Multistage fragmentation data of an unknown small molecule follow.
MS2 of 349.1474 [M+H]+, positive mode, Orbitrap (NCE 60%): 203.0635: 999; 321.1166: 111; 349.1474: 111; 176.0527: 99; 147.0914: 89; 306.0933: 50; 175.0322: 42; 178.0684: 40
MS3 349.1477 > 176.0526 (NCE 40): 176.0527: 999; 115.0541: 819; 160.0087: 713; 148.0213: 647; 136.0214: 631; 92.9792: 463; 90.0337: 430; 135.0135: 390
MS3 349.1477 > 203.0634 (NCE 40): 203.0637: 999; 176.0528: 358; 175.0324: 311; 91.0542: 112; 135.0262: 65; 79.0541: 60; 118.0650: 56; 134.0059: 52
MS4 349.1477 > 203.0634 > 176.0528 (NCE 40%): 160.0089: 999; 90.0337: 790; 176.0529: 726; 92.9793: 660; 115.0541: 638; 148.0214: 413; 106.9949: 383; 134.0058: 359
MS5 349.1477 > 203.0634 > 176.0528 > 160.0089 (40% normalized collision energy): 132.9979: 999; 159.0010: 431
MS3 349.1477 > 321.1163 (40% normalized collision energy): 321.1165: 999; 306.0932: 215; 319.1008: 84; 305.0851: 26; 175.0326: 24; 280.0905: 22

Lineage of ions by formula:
C20H21N4S+ -(C9H10N2)-> C11H11N2S+ -(CHN)-> C10H10NS+
C20H21N4S+ -(C2H4)-> C18H17N4S+
- Formula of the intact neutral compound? C20H20N4S
- Deduced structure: C1CCCc2c1sc1nc(C)nc(-n3cnc4cc(C)c(C)cc43)c21
- Record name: 4-(5,6-dimethyl-1H-benzimidazol-1-yl)-2-methyl-5,6,7,8-tetrahydro[1]benzothieno[2,3-d]pyrimidine
